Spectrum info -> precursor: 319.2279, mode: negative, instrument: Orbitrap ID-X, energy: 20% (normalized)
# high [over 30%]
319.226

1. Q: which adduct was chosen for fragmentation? [M-H]-
2. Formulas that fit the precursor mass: C20H32O3 (+0.1 ppm), C18H34F2S (+0.8 ppm), C13H29FN6O2 (+4.9 ppm); 7 CHNOPSFCl formulas within 5 ppm
3. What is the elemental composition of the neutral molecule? C20H32O3
4. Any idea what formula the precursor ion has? C20H31O3-
